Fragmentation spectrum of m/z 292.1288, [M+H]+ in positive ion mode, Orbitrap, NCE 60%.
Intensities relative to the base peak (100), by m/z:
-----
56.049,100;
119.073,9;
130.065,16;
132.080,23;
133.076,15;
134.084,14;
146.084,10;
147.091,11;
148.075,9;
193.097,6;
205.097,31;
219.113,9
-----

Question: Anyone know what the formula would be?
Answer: C14H17N3O4
Question: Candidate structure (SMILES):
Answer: NCC1CN(c2ccc(N3CCOCC3=O)cc2)C(=O)O1
